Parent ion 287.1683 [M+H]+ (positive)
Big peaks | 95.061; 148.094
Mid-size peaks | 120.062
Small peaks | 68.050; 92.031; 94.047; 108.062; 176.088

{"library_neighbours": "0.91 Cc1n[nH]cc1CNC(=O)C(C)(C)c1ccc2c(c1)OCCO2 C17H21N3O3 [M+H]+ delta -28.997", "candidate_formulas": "C13H20F2N4O (+1.8 ppm), C15H26O3S (+2.6 ppm), C12H24F2O5 (+6.4 ppm), C8H23FN6O2S (+8.0 ppm); 11 CHNOPSFCl formulas within 10 ppm", "formula": "C13H20F2N4O", "fragments": "148.094 C7H12F2N+; 120.062 C5H8F2N+; 108.062 C4H8F2N+; 95.061 C5H7N2+; 68.050 C4H6N+", "groups": "amide; tertiary amine; piperidine; imidazole", "smiles": "Cn1cnc(CNC(=O)C2CCCN(CC(F)F)C2)c1", "instrument": "Bruker timsTOF Pro 2", "collision_energy": "40 eV", "ccs": "163.6"}
